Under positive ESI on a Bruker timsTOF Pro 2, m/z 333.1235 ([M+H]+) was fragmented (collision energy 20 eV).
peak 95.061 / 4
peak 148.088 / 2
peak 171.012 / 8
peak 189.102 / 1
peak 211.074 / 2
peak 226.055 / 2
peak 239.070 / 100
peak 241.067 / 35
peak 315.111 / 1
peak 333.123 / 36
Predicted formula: C15H17ClN6O. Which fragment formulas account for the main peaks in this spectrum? 239.070 C10H12ClN4O+; 95.061 C5H7N2+. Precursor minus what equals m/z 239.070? C5H6N2. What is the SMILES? N1(c2ncnc(N)c2Cl)CCCC(C(=O)Nc2ccccn2)C1.
